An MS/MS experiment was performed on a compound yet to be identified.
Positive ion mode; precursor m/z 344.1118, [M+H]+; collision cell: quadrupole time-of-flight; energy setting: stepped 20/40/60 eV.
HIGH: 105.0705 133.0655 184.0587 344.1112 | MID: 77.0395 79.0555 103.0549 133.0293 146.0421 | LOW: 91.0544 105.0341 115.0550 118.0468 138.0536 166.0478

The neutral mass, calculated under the [M+H]+ assumption, is 344.1118 - 1.0073 = 343.1045 Da.
We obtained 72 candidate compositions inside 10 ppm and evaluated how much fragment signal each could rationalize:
C12H18N5O5P -0.1 ppm, 100%
C13H18ClN5O4 -0.6 ppm, 100%
C13H17F4NO5 +0.7 ppm, 100%
C16H16F3NO4 +4.0 ppm, 100%
C14H13N7O4 +4.7 ppm, 100%
C14H13N7O4 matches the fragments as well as C16H16F3NO4; still, the formula is C16H16F3NO4 (+4.0 ppm, RDBE 8).
Breaking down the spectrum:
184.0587 C6H9F3NO2+, loss of C10H8O2
166.0478 C6H7F3NO+, loss of C10H10O3
Fragment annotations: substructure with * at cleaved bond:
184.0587 *N1CCC(C(=O)O)(C(F)(F)F)C1
Confirmed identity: 1-(3,4-dihydro-2H-1-benzopyran-4-carbonyl)-3-(trifluoromethyl)pyrrolidine-3-carboxylic acid, C16H16F3NO4, OC(=O)C1(C(F)(F)F)CCN(C(=O)C2CCOc3ccccc32)C1
